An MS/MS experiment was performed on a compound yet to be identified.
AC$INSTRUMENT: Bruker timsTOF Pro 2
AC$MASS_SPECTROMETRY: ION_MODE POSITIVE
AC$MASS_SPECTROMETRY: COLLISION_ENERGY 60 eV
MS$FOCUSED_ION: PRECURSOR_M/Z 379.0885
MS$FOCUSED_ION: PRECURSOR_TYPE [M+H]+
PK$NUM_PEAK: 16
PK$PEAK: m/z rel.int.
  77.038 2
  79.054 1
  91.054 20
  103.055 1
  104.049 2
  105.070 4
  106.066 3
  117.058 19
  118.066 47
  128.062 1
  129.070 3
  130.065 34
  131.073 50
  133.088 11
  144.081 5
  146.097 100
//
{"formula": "C18H19ClN2O3S", "smiles": "CS(=O)(=O)c1ccc(Cl)c(NC(=O)CN2CCCc3ccccc32)c1", "name": "N-(2-chloro-5-methanesulfonylphenyl)-2-(1,2,3,4-tetrahydroquinolin-1-yl)acetamide"}
